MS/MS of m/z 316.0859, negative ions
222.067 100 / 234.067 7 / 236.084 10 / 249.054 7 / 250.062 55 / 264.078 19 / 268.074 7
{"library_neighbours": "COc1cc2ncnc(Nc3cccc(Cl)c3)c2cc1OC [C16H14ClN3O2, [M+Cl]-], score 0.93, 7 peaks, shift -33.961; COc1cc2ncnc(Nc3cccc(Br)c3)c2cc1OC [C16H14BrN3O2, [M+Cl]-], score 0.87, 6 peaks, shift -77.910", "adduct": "[M+Cl]-", "formula": "C16H15N3O2", "name": "6,7-dimethoxy-N-phenylquinazolin-4-amine", "smiles": "COc1cc2ncnc(Nc3ccccc3)c2cc1OC", "instrument": "Orbitrap ID-X", "collision_energy": "60% (normalized)"}
